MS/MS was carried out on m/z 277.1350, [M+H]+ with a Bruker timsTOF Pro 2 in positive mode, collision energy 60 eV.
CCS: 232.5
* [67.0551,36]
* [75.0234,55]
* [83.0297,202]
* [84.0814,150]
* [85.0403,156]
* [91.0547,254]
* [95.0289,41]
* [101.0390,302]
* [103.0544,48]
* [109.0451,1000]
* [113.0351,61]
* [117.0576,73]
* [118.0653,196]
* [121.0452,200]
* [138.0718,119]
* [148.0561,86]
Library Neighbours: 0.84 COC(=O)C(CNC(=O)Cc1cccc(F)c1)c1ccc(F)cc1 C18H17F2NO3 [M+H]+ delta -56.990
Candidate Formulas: C15H17FN2O2 (+1.1 ppm), C13H22FO3P (-4.8 ppm), C14H22ClFO2 (-5.5 ppm), C10H20N4O3S (+7.6 ppm); 18 CHNOPSFCl formulas within 10 ppm
Formula: C15H17FN2O2
Name: 3-(but-3-en-1-yl)-6-[(3-fluorophenyl)methyl]piperazine-2,5-dione
Smiles: C=CCCC1NC(=O)C(Cc2cccc(F)c2)NC1=O
